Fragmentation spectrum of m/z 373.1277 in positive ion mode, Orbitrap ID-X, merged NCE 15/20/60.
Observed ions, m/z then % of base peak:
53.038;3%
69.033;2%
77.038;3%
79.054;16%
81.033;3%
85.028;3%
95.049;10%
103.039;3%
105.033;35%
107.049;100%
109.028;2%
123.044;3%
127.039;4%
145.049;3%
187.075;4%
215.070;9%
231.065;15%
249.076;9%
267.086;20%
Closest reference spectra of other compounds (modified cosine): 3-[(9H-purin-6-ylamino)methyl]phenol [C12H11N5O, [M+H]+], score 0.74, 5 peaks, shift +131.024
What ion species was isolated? [M+H-H2O]+
Based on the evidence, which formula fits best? C20H22O8
Fragmentation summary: 267.086 C13H15O6+, 107.049 C7H7O+, 105.033 C7H5O+
SMILES: c1ccccc1C(=O)OCC1OC(Oc2ccccc2CO)C(O)C(O)C1O
Assigned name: Populin
Anyone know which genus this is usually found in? Populus
